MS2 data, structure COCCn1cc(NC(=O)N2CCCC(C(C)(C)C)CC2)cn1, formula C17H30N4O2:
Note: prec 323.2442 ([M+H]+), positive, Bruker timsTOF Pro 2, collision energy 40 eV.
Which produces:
ms2 = [(81.046, 3), (93.045, 2), (108.057, 2), (109.041, 8), (110.037, 3), (136.051, 58), (156.176, 24), (168.077, 100)]
